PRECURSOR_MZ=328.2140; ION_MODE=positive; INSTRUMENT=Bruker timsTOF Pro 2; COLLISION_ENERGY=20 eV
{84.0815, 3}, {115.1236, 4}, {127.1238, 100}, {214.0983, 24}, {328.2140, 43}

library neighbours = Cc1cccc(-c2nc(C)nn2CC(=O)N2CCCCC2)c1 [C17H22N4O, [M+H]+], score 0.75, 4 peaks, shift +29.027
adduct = [M+H]+
formula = C18H25N5O
precursor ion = C18H26N5O+
fragments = 214.0983 C12H12N3O+; 127.1238 C7H15N2+; 115.1236 C6H15N2+
smiles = CCN1CCN(CCC(=O)Nc2ccn(-c3ccccc3)n2)CC1
